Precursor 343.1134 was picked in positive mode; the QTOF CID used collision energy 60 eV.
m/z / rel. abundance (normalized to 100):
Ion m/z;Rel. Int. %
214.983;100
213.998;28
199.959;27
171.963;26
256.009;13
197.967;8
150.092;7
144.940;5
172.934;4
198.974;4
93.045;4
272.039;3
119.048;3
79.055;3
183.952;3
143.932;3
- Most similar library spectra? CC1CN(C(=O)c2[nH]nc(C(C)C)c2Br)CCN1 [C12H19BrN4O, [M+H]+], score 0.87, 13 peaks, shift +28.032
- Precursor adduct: [M+H]+
- What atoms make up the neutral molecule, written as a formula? C14H23BrN4O
- Molecular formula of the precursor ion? C14H24BrN4O+
- Which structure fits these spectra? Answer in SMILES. N1(C)CCN(C(=O)c2[nH]nc(C(C)C)c2Br)C(C)C1C
